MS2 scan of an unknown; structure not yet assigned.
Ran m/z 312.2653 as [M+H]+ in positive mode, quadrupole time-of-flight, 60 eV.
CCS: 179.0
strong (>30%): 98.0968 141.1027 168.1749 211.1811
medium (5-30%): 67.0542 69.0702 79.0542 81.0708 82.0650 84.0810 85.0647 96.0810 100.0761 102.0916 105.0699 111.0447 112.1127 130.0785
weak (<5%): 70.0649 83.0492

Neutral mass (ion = [M+H]+): 312.2653 - 1.0073 = 311.2580 Da.
My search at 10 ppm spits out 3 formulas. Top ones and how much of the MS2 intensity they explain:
C17H33N3O2 +2.4 ppm, 97%
C10H30FN9O +7.4 ppm, 17%
C12H31F2N7 -9.2 ppm, 2%
A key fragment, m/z 168.1749, matches C11H22N+ derived from C17H33N3O2 and has no counterpart in C10H30FN9O.
C17H33N3O2 (+2.4 ppm, RDBE 3) gives the best fit to the product ions.
Going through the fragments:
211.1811 C12H23N2O+, loss of C5H11NO
168.1749 C11H22N+, loss of C6H12N2O2
141.1027 C7H13N2O+, loss of C10H21NO
112.1127 C7H14N+, loss of C10H20N2O2
98.0968 C6H12N+, loss of C11H22N2O2
96.0810 C6H10N+, loss of C11H24N2O2
85.0647 C5H9O+, loss of C12H25N3O
84.0810 C5H10N+, loss of C12H24N2O2; tetrahydropyridinium (piperidine type)
67.0542 C5H7+, loss of C12H27N3O2
Annotated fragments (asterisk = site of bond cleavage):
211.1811 *C(=O)NCC1CCN(CCC(C)C)CC1
168.1749 *CC1CCN(CCC(C)C)CC1
85.0647 *CCCC(*)CO
Solution: (2S)-2-(hydroxymethyl)-N-{[1-(3-methylbutyl)piperidin-4-yl]methyl}pyrrolidine-1-carboxamide (C17H33N3O2), SMILES CC(C)CCN1CCC(CNC(=O)N2CCCC2CO)CC1.
